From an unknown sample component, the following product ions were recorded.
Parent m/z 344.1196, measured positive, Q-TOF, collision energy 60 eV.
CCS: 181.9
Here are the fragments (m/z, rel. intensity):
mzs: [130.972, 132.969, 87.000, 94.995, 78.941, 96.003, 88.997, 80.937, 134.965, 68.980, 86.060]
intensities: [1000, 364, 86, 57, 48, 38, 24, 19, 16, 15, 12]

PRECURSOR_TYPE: [M+H]+. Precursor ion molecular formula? C15H23ClN3O2S+. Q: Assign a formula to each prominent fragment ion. 130.972 C5H4ClS+, 96.003 C5H4S+, 94.995 C5H3S+. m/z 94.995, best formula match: C5H3S+. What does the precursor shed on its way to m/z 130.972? C10H19N3O2. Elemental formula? C15H22ClN3O2S. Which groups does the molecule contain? amide, tertiary amine, piperidine, thiophene, aryl chloride. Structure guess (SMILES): CC(=O)NCCNC(=O)C1CCN(Cc2ccc(Cl)s2)CC1. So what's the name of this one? N-[2-({1-[(5-chlorothiophen-2-yl)methyl]piperidin-4-yl}formamido)ethyl]acetamide.
